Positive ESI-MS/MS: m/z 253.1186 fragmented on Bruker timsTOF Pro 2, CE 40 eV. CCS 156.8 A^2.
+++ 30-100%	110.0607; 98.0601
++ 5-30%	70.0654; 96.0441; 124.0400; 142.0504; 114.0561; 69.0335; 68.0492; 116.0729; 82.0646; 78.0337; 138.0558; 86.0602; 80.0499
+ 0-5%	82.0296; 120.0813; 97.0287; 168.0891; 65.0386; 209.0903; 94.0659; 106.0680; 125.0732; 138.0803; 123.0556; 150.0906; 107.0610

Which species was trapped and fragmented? [M+H]+
Monoisotopic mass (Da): 252.1110
Major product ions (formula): 142.0504 C6H8NO3+; 124.0400 C6H6NO2+; 114.0561 C5H8NO2+; 110.0607 C6H8NO+; 98.0601 C5H8NO+; 96.0441 C5H6NO+; 70.0654 C4H8N+; 69.0335 C4H5O+
How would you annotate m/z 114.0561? C5H8NO2+
Neutral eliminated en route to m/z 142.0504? C6H9NO
Can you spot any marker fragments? 70.0654 = pyrrolinium (proline/pyrrolidine immonium)
Chemical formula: C12H16N2O4
RDBE: 6
Structure, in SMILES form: Cc1noc(C)c1CC(=O)N1CCC(C(=O)O)C1
Common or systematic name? 1-[2-(3,5-dimethyl-1,2-oxazol-4-yl)acetyl]pyrrolidine-3-carboxylic acid
